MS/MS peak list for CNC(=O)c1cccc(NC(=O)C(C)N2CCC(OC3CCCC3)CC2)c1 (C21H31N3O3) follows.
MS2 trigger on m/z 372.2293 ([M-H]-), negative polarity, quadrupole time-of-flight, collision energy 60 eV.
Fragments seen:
m/z	相対強度	帰属
81.0344	19	C5H5O-
83.0515	53	C5H7O-
85.0662	5	C5H9O-
92.0517	82	C6H6N-
116.0507	4	C8H6N-
118.0289	13	C7H4NO-
132.0419	9
146.0610	26	C9H8NO-
149.0714	100	C8H9N2O-
175.0505	21	C9H7N2O2-
175.0544	4
203.0824	93	C11H11N2O2-
